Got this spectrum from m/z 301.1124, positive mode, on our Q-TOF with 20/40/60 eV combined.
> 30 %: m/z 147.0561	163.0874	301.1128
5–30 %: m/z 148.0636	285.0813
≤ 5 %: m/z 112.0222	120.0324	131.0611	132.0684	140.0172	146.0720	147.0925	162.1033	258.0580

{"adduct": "[M+H]+", "formula": "C15H16N4OS", "fragments": "285.0813 C14H13N4OS+", "smiles": "o1nc(-c2ccc(C(C)C)nc2)nc1-c1sc(C)nc1C"}
